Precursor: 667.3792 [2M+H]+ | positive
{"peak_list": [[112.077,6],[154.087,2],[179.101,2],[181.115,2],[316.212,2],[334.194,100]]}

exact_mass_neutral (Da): 333.1853
Suggest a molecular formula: C18H24FN3O2
Give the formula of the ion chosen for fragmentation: C36H49F2N6O4+
Annotated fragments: 112.077 C6H10NO+
Best-matching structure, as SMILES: CC(=O)N1CCC(C(=O)N2CCN(c3ccccc3F)CC2)CC1
MS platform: Bruker timsTOF Pro 2
Collision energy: 40 eV
CCS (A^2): 271.9
